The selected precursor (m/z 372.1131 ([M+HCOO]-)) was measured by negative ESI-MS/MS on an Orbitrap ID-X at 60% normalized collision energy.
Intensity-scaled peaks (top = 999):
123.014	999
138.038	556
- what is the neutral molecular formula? C16H17N5OS
- Suggested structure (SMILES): CSc1ccc(NC(=O)CCNc2cnc3cnccn23)cc1
- Can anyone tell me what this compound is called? 3-({IMIDAZO[1,2-A]PYRAZIN-3-YL}AMINO)-N-[4-(METHYLSULFANYL)PHENYL]PROPANAMIDE
